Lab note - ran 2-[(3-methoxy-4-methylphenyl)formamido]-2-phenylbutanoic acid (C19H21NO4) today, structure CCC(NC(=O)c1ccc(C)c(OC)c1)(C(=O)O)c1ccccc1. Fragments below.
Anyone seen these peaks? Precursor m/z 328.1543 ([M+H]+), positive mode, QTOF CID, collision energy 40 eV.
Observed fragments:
# HIGH (over 30%)
91.054,121.065,149.060
# MID (5 to 30%)
77.039,107.049,123.081,134.097
# LOW (up to 5%)
79.055,93.069,106.042,108.058,117.070
